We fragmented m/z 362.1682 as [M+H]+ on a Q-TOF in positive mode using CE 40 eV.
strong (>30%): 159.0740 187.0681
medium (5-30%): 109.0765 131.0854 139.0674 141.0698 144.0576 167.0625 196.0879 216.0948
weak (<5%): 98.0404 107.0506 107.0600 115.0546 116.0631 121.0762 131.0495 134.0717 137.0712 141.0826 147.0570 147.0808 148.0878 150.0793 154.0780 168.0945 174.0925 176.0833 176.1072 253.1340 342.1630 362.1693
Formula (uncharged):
C19H21F2N3O2
Which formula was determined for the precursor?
C19H22F2N3O2+
Top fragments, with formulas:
216.0948 C9H12F2N3O+, 187.0681 C8H9F2N2O+, 159.0740 C7H9F2N2+
Enter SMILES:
Cc1nn(C(F)F)c(C)c1CC(=O)N1CC=C(c2ccc(O)cc2)CC1
